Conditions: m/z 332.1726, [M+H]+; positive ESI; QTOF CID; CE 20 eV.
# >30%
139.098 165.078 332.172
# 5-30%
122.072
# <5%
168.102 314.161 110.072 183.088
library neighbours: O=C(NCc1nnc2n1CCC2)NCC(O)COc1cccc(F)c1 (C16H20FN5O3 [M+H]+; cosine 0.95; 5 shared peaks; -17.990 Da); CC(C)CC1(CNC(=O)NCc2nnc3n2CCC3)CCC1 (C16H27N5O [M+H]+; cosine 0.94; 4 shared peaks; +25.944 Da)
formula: C16H21N5O3
fragments: 165.078 C7H9N4O+; 139.098 C6H11N4+; 122.072 C6H8N3+
groups: alcohol, urea, benzene ring
smiles: O=C(NCc1nnc2n1CCC2)NCC(O)COc1ccccc1
